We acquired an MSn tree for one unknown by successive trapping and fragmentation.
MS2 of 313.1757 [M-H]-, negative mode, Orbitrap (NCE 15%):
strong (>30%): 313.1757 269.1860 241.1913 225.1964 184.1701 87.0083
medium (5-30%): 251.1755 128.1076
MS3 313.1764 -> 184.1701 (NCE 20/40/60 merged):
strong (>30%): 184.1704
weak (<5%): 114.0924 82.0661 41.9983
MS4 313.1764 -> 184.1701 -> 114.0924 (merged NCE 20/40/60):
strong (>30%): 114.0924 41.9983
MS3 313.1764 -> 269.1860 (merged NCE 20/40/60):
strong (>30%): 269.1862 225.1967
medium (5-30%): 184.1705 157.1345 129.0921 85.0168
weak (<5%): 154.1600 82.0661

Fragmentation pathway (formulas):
C15H25N2O5- -(C4H3NO4)-> C11H22NO- -(C5H10)-> C6H12NO-
C15H25N2O5- -(CO2)-> C14H25N2O3-
1. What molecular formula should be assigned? C15H26N2O5
2. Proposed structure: CC(C)CCNC(=O)C(CC(C)C)NC(=O)C1OC1C(=O)O
3. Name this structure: e-64c
